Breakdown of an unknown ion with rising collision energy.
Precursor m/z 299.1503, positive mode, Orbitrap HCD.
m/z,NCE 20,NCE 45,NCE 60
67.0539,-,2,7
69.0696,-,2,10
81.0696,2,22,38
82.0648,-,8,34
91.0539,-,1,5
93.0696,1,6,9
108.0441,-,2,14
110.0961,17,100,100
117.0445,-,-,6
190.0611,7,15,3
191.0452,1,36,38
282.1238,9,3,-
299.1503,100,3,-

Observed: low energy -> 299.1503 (C16H19N4O2+) base peak; high energy -> 110.0961 (C7H12N+) base peak.
- Selected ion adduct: [M+H]+
- Top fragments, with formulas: 190.0611 C9H8N3O2+, 110.0961 C7H12N+, 108.0441 C6H6NO+, 82.0648 C5H8N+, 81.0696 C6H9+, 69.0696 C5H9+
- State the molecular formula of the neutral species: C16H18N4O2
- Which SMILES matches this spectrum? O=C(NC12CCCC1NCC2)c1coc(-c2ccccn2)n1
